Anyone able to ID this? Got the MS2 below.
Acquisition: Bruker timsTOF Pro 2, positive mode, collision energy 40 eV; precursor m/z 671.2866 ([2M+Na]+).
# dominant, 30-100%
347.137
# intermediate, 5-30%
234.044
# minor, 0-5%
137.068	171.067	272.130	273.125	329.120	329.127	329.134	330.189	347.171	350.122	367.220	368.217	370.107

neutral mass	324.1474
precursor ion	C38H40N4NaO6+
fragments	347.137 C19H20N2NaO3+
formula	C19H20N2O3
smiles	Cc1ccccc1C(=O)NCC(=O)N1CCCc2cccc(O)c21
